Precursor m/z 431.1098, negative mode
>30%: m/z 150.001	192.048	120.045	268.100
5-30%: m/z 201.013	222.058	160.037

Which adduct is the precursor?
[M-H]-
Formulas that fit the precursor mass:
C20H26ClFO5S (-0.6 ppm), C15H25N6O3PS2 (+0.8 ppm), C21H24N2O4S2 (-1.6 ppm), C20H27F2O2PS2 (+2.9 ppm), C19H23F3N2O2S2 (+4.1 ppm); 137 CHNOPSFCl formulas within 5 ppm
Which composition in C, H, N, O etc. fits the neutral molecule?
C21H24N2O4S2
Give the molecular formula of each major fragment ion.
268.100 C13H18NO3S-; 222.058 C11H12NO2S-; 192.048 C10H10NOS-; 150.001 C7H4NOS-; 120.045 C7H6NO-
Loss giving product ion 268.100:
C8H5NOS
Structure, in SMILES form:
CCOC(=O)c1c(NC(=S)NC(=O)c2ccccc2)sc2c1CC(C(C)C)OC2
Instrument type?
Orbitrap ID-X
Which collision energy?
NCE 30
